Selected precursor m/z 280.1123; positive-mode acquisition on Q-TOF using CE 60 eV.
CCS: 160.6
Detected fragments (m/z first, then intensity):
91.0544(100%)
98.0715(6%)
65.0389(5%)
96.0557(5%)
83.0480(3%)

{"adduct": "[M+H]+", "formula": "C13H17N3O2S", "precursor_ion": "C13H18N3O2S+", "fragments": "98.0715 C4H8N3+, 96.0557 C4H6N3+, 91.0544 C7H7+", "smiles": "CC(CS(=O)(=O)Nc1ccnn1C)c1ccccc1"}
